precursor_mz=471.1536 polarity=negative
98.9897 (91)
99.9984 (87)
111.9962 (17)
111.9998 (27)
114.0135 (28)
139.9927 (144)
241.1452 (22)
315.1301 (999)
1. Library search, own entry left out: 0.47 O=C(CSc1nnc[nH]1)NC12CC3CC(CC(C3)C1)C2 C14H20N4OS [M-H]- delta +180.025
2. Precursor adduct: [M+HCOO]-
3. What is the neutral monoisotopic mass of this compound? 426.1548
4. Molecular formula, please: C22H26N4OS2
5. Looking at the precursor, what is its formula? C23H27N4O3S2-
6. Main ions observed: 315.1301 C16H19N4OS-; 139.9927 C4H2N3OS-; 98.9897 C4H3OS-
7. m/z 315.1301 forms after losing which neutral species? C7H8O2S
8. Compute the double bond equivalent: 12
9. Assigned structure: CC(NC(=O)CSc1nncn1CCc1cccs1)c1ccc2c(c1)CCCC2
10. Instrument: Bruker timsTOF Pro 2
11. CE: stepped 20/40/60 eV
12. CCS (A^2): 209.1
